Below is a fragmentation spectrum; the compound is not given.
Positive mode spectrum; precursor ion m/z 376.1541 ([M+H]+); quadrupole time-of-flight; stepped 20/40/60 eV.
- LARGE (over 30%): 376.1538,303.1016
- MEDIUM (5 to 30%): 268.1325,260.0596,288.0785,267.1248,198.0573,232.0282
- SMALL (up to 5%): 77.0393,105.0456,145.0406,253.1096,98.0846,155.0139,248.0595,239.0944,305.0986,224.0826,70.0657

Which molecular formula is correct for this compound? C18H22ClN5O2
Proposed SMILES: CCNC(=O)CN1CCN(c2cnn(-c3ccccc3)c(=O)c2Cl)CC1
